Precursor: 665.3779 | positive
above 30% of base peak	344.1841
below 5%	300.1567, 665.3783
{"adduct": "[2M+Na]+", "formula": "C18H27NO4", "fragments": "344.1841 C18H27NNaO4+", "rdbe": "6", "smiles": "COC1CC(CO)N(C(=O)COc2cc(C)ccc2C(C)C)C1", "instrument": "Bruker timsTOF Pro 2", "collision_energy": "20 eV", "ccs": "254.7"}
